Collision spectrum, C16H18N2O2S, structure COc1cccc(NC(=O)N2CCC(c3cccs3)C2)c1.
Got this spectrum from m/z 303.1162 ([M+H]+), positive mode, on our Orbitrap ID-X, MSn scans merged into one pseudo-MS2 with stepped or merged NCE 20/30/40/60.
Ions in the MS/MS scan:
strong (>30%): 137.0417 [C8H9S+] 154.0682 [C8H12NS+] 303.1158 [C16H19N2O2S+]
medium (5-30%): 44.0494 [C2H6N+] 58.9948 97.0105 [C5H5S+] 103.0539 135.0267 [C8H7S+] 150.0547 [C8H8NO2+] 180.0476 [C9H10NOS+]
weak (<5%): 44.9793 53.0385 [C4H5+] 62.0182 77.0384 [C6H5+] 91.0540 [C7H7+] 104.0618 119.0011
